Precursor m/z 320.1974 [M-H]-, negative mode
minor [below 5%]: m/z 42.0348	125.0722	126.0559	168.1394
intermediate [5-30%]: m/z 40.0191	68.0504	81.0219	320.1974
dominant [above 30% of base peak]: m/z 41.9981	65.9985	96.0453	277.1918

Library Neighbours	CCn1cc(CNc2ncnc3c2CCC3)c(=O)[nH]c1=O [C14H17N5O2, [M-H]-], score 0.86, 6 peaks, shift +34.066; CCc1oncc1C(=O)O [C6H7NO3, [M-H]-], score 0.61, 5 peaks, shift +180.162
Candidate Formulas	C12H28ClN7O (+0.9 ppm), C11H28N7O2P (+1.5 ppm), C17H27N3O3 (-1.8 ppm), C10H24FN9O2 (+3.0 ppm); 7 CHNOPSFCl formulas within 5 ppm
Formula	C17H27N3O3
Groups	amide, pyrimidine
Name	4-cyclohexyl-N-[(1-ethyl-2,4-dioxo-1,2,3,4-tetrahydropyrimidin-5-yl)methyl]butanamide
Smiles	CCn1cc(CNC(=O)CCCC2CCCCC2)c(=O)[nH]c1=O
Instrument	Orbitrap ID-X, MSn scans merged into one pseudo-MS2
Collision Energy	NCE 20/30/40/60 merged
